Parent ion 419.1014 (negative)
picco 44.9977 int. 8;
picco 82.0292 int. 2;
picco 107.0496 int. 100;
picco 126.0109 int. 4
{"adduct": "[M+HCOO]-", "candidate_formulas": "C18H19N2O5P (+0.1 ppm), C19H19ClN2O4 (-0.4 ppm), C10H20F6N4S2 (-0.4 ppm), C17H18N4O4S (-4.5 ppm); 67 CHNOPSFCl formulas within 5 ppm", "formula": "C19H19ClN2O4", "groups": "amide; carbamate; benzene ring; aryl chloride", "smiles": "Cc1ccccc1OCC(=O)NCC1CN(c2cccc(Cl)c2)C(=O)O1", "instrument": "Orbitrap ID-X", "collision_energy": "NCE 60%"}
